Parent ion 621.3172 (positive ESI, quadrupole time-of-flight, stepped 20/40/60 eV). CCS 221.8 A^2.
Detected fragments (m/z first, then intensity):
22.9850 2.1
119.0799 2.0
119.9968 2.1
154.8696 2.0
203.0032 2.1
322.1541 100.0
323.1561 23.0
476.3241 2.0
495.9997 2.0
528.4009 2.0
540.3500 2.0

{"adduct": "[2M+Na]+", "formula": "C17H21N3O2", "smiles": "COc1cccc(C(C)C(=O)N2CCC(c3ccn[nH]3)C2)c1", "name": "2-(3-methoxyphenyl)-1-[3-(1H-pyrazol-5-yl)pyrrolidin-1-yl]propan-1-one"}
